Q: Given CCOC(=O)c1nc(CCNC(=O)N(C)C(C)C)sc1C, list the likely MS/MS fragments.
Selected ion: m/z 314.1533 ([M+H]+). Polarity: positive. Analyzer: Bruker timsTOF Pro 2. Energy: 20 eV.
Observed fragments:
m/z & rel. int. & assignment \\
74.097 & 2 & C4H12N+ \\
152.017 & 2 & C7H6NOS+ \\
195.023 & 35 & C8H7N2O2S+ \\
198.059 & 6 & C9H12NO2S+ \\
213.034 & 4 & C8H9N2O3S+ \\
241.065 & 100 & C10H13N2O3S+ \\
